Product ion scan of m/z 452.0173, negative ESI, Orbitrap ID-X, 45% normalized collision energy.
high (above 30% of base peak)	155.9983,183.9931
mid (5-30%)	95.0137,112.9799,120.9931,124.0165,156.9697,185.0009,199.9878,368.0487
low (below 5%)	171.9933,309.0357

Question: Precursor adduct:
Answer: [M-H]-
Question: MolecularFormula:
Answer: C20H14ClF2NO5S
Question: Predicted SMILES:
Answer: COC(=O)c1cc(Cl)c(O)c(S(=O)(=O)Nc2cc(-c3ccccc3)c(F)cc2F)c1
